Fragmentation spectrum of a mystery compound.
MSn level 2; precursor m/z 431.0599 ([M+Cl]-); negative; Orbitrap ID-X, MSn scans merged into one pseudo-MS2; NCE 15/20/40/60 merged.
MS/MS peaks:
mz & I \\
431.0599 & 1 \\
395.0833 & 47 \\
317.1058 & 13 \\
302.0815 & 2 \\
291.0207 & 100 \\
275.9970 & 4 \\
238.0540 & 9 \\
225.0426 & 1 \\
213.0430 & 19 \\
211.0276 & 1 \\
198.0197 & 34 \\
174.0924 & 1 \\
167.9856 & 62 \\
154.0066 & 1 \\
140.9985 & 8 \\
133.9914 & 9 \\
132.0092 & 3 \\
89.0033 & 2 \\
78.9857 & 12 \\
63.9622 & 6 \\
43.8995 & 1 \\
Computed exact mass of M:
396.0911
Annotate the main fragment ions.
395.0833 C18H20ClN2O4S-, 317.1058 C17H18ClN2O2-, 291.0207 C10H12ClN2O4S-, 238.0540 C11H12NO3S-, 213.0430 C9H10ClN2O2-, 167.9856 C7H3ClNO2-, 133.9914 C3H4NO3S-, 78.9857 CH3O2S-
What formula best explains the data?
C18H21ClN2O4S
Determine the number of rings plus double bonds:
9
Deduced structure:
COc1ccc(NC(=O)CN(CCc2ccccc2)S(C)(=O)=O)cc1Cl
Can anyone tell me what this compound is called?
N-(3-chloro-4-methoxyphenyl)-2-[(methylsulfonyl)(2-phenylethyl)amino]acetamide
